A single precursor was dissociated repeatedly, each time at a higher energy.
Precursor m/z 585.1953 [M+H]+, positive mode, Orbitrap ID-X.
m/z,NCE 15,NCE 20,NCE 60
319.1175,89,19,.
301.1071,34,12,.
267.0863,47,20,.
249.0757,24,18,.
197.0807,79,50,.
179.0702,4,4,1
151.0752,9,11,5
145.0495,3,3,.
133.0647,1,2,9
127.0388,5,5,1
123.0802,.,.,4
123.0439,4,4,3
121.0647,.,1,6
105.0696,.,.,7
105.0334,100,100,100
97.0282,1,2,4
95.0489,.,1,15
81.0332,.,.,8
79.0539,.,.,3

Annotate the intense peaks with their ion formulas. 319.1175 C17H19O6+, 301.1071 C17H17O5+, 267.0863 C13H15O6+, 249.0757 C13H13O5+, 197.0807 C10H13O4+, 151.0752 C9H11O2+, 105.0334 C7H5O+, 95.0489 C6H7O+
Suggest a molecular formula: C30H32O12
Structure, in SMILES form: CC12CC(O)C3CC1(OC1OC(COC(=O)c4ccccc4)C(O)C(O)C1O)C3(COC(=O)c1ccccc1)C(=O)O2
Name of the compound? Benzoylalbiflorin
